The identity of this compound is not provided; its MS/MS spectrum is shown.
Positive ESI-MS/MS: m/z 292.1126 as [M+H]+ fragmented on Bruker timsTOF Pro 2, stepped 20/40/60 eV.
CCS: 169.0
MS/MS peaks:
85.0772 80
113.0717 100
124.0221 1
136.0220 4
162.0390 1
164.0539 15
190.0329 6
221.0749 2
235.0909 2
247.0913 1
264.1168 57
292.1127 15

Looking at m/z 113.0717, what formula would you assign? C5H9N2O+. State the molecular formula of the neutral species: C14H17N3O2S. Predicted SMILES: S1CCN(C(=O)CN2CCNC(=O)C2)c2ccccc21.
